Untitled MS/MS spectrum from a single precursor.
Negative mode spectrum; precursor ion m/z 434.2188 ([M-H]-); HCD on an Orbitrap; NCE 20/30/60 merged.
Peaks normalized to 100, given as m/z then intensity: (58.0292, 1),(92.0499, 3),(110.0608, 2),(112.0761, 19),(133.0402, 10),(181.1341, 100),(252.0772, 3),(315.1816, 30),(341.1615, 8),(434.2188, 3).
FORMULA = C24H29N5O3
SMILES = O=C(Nc1ccccc1)Nc1ccc(NC(=O)N2CCCC(C(=O)NCC3CC3)C2)cc1
NAME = N3-(CYCLOPROPYLMETHYL)-N1-{4-[(PHENYLCARBAMOYL)AMINO]PHENYL}PIPERIDINE-1,3-DICARBOXAMIDE
